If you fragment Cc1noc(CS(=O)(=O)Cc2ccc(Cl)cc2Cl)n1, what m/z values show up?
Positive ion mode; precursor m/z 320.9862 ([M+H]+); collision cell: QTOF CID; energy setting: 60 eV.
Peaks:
mz	Relative intensity	Ion
89.0385	0.228	C7H5+
99.0002	0.132
122.9998	0.456	C7H4Cl+
124.0072	0.245
132.9604	0.079
158.9767	1.000	C7H5Cl2+
Collision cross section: 160.2
